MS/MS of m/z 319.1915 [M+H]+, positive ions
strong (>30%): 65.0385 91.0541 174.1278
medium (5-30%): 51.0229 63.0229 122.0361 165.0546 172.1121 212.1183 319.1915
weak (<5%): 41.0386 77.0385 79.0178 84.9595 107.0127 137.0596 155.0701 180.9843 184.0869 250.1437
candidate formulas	C12H23F5N4 (-0.2 ppm), C20H22N4 (-0.7 ppm), C17H28F2OS (+4.2 ppm), C17H23FN4O (-4.3 ppm); 10 CHNOPSFCl formulas within 5 ppm
formula	C20H22N4
precursor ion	C20H23N4+
fragments	212.1183 C13H14N3+, 174.1278 C12H16N+, 172.1121 C12H14N+, 91.0541 C7H7+, 65.0385 C5H5+, 63.0229 C5H3+, 51.0229 C4H3+, 41.0386 C3H5+
rdbe	12
groups	tertiary amine; benzene ring; piperidine; pyrimidine
smiles	c1ccc(CN2CCC(Nc3ncnc4ccccc34)CC2)cc1
instrument	Orbitrap ID-X, MSn scans merged into one pseudo-MS2
collision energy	stepped or merged NCE 20/30/40/60
